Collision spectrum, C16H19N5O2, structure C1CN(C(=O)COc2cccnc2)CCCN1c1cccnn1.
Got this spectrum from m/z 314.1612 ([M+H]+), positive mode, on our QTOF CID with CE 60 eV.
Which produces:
Strong [30-100%]: m/z 148.0874 [C8H10N3+], 136.0874 [C7H10N3+], 134.0721 [C7H8N3+], 122.0719 [C6H8N3+], 120.0563 [C6H6N3+], 108.0567 [C5H6N3+], 96.0563 [C4H6N3+]
Medium [5-30%]: m/z 219.1249 [C11H15N4O+], 177.1140 [C9H13N4+], 132.0560 [C7H6N3+], 107.0606 [C6H7N2+], 99.0681, 95.0611 [C5H7N2+], 81.0453 [C4H5N2+], 80.0500 [C5H6N+], 78.0345 [C5H4N+]
CCS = 163.0
